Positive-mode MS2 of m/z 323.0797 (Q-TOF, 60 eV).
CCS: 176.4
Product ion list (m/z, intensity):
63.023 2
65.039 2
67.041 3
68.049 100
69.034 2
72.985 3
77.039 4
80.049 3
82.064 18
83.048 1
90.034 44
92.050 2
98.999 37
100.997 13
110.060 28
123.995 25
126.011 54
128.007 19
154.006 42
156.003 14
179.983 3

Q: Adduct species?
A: [M+H]+
Q: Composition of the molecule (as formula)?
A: C15H15ClN2O4
Q: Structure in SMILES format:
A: Cc1noc(C)c1CCC(=O)Nc1cc(Cl)ccc1C(=O)O
